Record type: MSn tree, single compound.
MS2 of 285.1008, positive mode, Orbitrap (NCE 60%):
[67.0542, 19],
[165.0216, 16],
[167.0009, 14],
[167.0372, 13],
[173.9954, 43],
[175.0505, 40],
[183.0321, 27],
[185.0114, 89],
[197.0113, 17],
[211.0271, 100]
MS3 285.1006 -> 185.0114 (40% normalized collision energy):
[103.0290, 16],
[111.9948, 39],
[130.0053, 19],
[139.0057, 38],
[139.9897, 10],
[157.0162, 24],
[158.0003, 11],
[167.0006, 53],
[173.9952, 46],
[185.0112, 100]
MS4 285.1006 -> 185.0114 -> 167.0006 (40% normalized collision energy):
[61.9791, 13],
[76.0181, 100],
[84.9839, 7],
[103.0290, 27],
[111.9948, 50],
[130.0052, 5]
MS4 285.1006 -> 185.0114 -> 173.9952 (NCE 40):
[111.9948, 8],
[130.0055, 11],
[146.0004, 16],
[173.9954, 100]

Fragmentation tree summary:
C13H18ClN2O3+ -(C6H12O)-> C7H6ClN2O2+ -(H2O)-> C7H4ClN2O+
What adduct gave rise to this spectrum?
[M+H]+
Neutral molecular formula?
C13H17ClN2O3
Please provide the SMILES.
CCOC1CCCN(c2ncc(C(=O)O)cc2Cl)C1
Name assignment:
5-chloro-6-(3-ethoxypiperidin-1-yl)pyridine-3-carboxylic acid
